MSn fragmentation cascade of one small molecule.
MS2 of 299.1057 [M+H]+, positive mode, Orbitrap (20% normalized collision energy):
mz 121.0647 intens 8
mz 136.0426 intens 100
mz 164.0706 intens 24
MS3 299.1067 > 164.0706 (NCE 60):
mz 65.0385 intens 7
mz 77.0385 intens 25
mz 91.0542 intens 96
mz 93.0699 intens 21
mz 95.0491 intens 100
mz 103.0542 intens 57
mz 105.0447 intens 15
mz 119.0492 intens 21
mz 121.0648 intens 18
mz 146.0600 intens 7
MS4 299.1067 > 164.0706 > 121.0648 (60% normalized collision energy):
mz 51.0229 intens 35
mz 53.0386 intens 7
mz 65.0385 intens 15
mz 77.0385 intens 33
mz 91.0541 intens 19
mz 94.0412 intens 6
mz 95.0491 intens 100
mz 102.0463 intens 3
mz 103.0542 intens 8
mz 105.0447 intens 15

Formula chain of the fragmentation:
C13H19N2O4S+ -(C4H9NO2S)-> C9H10NO2+ -(CHNO)-> C8H9O+
formula: C13H18N2O4S
smiles: O=C(NCCc1ccc(O)cc1)NC1CCS(=O)(=O)C1
